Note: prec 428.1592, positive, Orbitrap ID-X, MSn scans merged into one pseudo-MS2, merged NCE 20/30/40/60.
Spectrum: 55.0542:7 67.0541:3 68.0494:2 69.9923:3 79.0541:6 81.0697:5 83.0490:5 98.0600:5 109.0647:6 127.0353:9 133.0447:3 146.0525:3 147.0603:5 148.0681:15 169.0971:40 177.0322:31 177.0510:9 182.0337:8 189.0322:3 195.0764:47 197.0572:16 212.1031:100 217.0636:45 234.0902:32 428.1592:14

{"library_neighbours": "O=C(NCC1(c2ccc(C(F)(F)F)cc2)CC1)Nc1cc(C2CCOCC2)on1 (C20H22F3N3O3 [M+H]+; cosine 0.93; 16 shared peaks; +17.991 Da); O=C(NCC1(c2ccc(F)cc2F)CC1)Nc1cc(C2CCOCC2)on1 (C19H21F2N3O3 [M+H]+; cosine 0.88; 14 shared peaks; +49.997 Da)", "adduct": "[M+H]+", "formula": "C20H21F4N3O3", "fragments": "217.0636 C11H9F4+, 212.1031 C9H14N3O3+, 195.0764 C9H11N2O3+", "groups": "urea; benzene ring; trifluoromethyl; aryl fluoride", "smiles": "O=C(NCC1(c2cc(F)cc(C(F)(F)F)c2)CC1)Nc1cc(C2CCOCC2)on1", "name": "3-({1-[3-fluoro-5-(trifluoromethyl)phenyl]cyclopropyl}methyl)-1-[5-(oxan-4-yl)-1,2-oxazol-3-yl]urea"}
